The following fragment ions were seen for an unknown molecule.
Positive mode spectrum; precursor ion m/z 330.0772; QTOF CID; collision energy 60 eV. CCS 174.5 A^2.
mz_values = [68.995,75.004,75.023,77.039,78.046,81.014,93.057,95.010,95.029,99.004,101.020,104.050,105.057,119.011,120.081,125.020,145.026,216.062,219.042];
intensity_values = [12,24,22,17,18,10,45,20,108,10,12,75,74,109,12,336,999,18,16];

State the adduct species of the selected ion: [M+H]+. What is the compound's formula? C15H14F3NO2S. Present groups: aniline nitrogen, benzene ring, aryl fluoride. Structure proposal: Cc1ccc(NCc2cc(F)c(F)c(F)c2)cc1S(C)(=O)=O.
